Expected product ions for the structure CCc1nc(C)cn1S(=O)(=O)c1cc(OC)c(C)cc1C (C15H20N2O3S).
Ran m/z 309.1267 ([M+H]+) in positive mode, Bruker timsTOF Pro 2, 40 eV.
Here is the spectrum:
<mz>77.039 79.055 91.055 103.055 105.070 109.077 111.092 119.049 120.057 135.081</mz>
<rel>9 15 20 22 32 8 2 3 14 100</rel>
Ion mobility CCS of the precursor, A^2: 170.7
